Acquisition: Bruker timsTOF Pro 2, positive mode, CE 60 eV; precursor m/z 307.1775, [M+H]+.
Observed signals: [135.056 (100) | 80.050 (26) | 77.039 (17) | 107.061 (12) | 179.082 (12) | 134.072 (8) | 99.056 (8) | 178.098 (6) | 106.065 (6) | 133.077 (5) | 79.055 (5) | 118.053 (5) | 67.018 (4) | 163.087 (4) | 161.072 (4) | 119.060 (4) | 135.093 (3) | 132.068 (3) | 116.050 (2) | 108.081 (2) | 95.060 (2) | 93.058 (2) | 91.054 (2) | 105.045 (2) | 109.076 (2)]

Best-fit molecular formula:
C15H22N4O3
Present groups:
amide, lactam, piperazine, pyrazole
Annotation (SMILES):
CCn1nc2c(c1C(=O)N1CCNC(=O)C1)CC(C)OC2C
